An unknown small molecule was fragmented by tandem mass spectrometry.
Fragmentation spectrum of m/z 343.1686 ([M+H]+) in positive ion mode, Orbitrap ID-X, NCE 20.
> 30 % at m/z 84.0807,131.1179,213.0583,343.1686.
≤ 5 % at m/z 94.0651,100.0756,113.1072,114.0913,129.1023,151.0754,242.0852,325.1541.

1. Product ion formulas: 213.0583 C10H13O3S+, 131.1179 C6H15N2O+, 129.1023 C6H13N2O+, 114.0913 C6H12NO+, 84.0807 C5H10N+
2. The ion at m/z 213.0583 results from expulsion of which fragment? C6H14N2O
3. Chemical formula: C16H26N2O4S
4. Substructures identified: alcohol, methoxy, secondary amine, tertiary amine, benzene ring, pyrrolidine
5. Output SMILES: COc1cc(C(C)NCC2(O)CCN(C)C2)ccc1S(C)(=O)=O
